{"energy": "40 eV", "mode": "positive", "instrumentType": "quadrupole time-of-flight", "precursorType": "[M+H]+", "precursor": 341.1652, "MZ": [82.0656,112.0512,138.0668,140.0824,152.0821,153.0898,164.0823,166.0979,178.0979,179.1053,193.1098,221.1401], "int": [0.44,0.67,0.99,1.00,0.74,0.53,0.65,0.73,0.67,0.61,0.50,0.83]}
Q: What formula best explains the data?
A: C15H24N4O3S
Q: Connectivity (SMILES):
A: c1cnc(N2CCCN(S(=O)(=O)CC(=C)C)CC2)nc1OCC
